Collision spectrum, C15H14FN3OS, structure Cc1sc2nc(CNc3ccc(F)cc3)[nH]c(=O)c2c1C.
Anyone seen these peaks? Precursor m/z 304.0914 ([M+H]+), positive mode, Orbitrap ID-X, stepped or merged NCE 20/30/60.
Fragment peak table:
big peaks (30-100%): m/z 166.0321	193.0429 [C9H9N2OS+]
mid-size peaks (5-30%): m/z 151.0323 [C7H7N2S+]	304.0917 [C15H15FN3OS+]
small peaks (0-5%): m/z 138.0371	184.0426
